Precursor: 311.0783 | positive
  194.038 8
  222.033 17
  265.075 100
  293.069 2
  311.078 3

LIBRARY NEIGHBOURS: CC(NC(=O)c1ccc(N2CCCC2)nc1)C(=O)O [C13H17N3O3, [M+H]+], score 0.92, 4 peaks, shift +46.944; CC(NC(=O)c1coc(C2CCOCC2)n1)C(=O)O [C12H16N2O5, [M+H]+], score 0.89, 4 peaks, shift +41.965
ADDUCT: [M+H]+
CANDIDATE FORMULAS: C8H16ClN6O3P (+0.1 ppm), C14H15ClN2O4 (-3.3 ppm), C12H14ClF3N2O2 (+4.6 ppm), C15H13ClF2N2O (+8.3 ppm); 64 CHNOPSFCl formulas within 10 ppm
FORMULA: C14H15ClN2O4
PRECURSOR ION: C14H16ClN2O4+
FRAGMENTS: 265.075 C13H14ClN2O2+, 222.033 C11H9ClNO2+, 194.038 C10H9ClNO+
SMILES: CC(NC(=O)C1CCN(c2cccc(Cl)c2)C1=O)C(=O)O
INSTRUMENT: Bruker timsTOF Pro 2
COLLISION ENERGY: 20 eV
CCS: 173.4
